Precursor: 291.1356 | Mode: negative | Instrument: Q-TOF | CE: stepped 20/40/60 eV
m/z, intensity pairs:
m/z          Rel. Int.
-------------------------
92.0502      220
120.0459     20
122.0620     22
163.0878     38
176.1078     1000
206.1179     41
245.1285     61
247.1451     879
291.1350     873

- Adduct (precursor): [M-H]-
- Monoisotopic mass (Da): 292.1423
- Candidate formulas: C15H20N2O4 (+1.9 ppm), C12H21FN2O5 (-2.0 ppm), C13H22F2N2OS (+2.7 ppm), C15H20F4O (-7.4 ppm); 23 CHNOPSFCl formulas within 10 ppm
- Elemental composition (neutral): C15H20N2O4
- Precursor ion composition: C15H19N2O4-
- Main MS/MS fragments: 247.1451 C14H19N2O2-, 245.1285 C14H17N2O2-, 206.1179 C12H16NO2-, 176.1078 C11H14NO-, 92.0502 C6H6N-
- Functional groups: carboxylic acid; amide; benzene ring
- What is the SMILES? CC(C)CC(=O)Nc1ccc(C(=O)NC(C)C(=O)O)cc1
